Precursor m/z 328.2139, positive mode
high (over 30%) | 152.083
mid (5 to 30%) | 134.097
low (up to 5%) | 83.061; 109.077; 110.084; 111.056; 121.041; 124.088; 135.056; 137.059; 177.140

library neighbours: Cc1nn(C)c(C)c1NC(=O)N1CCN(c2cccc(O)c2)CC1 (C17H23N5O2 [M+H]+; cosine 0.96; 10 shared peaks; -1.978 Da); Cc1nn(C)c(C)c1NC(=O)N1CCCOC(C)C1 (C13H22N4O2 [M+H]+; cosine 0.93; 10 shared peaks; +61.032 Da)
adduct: [M+H]+
formula: C18H25N5O
fragments: 177.140 C11H17N2+; 152.083 C7H10N3O+; 134.097 C9H12N+
rdbe: 9
groups: aniline nitrogen; urea; benzene ring; piperazine; pyrazole
smiles: Cc1ccccc1N1CCN(C(=O)Nc2c(C)nn(C)c2C)CC1
instrument: Bruker timsTOF Pro 2
collision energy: 40 eV
ccs: 191.7
